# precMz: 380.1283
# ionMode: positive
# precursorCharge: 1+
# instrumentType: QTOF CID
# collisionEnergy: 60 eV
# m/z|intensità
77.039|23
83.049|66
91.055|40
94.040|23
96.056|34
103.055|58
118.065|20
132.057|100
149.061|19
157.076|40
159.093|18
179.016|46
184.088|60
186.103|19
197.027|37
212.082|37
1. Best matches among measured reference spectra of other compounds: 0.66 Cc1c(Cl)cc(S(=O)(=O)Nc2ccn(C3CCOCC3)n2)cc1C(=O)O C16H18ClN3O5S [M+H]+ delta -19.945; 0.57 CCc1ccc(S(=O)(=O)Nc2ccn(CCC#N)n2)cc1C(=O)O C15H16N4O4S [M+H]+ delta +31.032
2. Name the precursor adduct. [M+H]+
3. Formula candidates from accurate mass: C10H27ClN5O4PS (+0.1 ppm), C17H21N3O5S (+2.2 ppm), C14H19F2N3O7 (+5.1 ppm); 121 CHNOPSFCl formulas within 10 ppm
4. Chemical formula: C17H21N3O5S
5. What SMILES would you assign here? c1(NS(=O)(=O)c2ccc(CC)c(C(=O)O)c2)ccn(C2CCOCC2)n1
